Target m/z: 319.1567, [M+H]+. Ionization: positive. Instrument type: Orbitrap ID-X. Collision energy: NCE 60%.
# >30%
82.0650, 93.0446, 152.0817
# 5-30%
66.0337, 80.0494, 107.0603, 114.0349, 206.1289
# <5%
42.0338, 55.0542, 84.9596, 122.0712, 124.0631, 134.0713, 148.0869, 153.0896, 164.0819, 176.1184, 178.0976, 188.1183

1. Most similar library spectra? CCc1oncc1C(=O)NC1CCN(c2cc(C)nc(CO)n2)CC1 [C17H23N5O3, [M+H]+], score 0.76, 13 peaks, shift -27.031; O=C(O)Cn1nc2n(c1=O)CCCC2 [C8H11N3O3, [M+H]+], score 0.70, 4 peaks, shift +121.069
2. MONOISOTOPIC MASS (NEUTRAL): 318.1492
3. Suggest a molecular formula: C16H19FN4O2
4. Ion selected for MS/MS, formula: C16H20FN4O2+
5. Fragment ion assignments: 152.0817 C7H10N3O+; 93.0446 C5H5N2+; 82.0650 C5H8N+
6. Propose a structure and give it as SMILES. Cc1cc(N2CCC(Oc3ncccc3F)CC2)nc(CO)n1
7. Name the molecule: (4-{4-[(3-fluoropyridin-2-yl)oxy]piperidin-1-yl}-6-methylpyrimidin-2-yl)methanol
